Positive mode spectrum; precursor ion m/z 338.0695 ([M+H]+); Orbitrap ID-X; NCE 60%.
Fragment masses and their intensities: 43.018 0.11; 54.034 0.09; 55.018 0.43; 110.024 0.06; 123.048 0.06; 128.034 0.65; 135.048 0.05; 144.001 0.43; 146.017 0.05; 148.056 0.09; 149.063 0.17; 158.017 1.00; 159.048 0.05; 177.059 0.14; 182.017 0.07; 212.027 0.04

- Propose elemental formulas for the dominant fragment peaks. 158.017 C7H6ClFN+, 149.063 C9H8FN+, 144.001 C6H4ClFN+, 55.018 C3H3O+, 43.018 C2H3O+
- Loss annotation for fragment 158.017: C8H8N2O3
- What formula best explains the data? C15H13ClFN3O3
- Equivalents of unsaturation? 10
- Notes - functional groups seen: amide; benzene ring; aryl fluoride; aryl chloride
- Top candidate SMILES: Fc1ccc(NC(=O)C2CN(C(=O)c3cc(C)on3)C2)cc1Cl
